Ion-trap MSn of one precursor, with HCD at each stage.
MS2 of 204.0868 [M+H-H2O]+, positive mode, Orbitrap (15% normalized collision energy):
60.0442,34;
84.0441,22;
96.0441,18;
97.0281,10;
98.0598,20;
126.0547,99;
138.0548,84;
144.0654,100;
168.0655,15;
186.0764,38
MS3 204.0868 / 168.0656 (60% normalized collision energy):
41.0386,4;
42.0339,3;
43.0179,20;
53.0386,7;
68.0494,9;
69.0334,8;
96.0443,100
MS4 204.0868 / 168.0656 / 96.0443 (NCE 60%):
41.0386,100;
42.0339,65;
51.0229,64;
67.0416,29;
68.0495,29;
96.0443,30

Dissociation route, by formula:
C8H14NO5+, minus H4O2 gives C8H10NO3+, minus C3H4O2 gives C5H6NO+
1. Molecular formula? C8H15NO6
2. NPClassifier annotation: Carbohydrates / Aminosugars and aminoglycosides / Aminosugars
3. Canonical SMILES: CC(=O)NC1C(O)OC(CO)C(O)C1O
4. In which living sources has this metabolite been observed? Homo sapiens, Escherichia coli, among others
